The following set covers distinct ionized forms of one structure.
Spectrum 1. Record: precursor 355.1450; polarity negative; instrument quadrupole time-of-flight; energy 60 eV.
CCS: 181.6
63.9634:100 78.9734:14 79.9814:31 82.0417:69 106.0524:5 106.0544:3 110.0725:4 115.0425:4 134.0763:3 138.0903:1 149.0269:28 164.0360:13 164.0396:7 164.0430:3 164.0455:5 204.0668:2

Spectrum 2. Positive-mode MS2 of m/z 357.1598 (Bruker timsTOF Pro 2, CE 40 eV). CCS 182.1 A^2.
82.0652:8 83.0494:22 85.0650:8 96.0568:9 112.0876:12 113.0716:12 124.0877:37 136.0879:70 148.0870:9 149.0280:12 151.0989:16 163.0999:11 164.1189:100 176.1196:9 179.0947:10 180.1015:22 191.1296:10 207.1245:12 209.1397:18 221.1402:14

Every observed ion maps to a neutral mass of 356.1523 from 355.1450 as [M-H]-, 356.1525 from 357.1598 as [M+H]+.
formula	C15H24N4O4S
fragments	from the [M+H]+ precursor, 209.1397 C10H17N4O+; 164.1189 C9H14N3+; 136.0879 C7H10N3+; 124.0877 C6H10N3+; 83.0494 C5H7O+
smiles	C1CCN(c2ccnn2CC)C(=O)C1NS(=O)(=O)CC1CCOC1
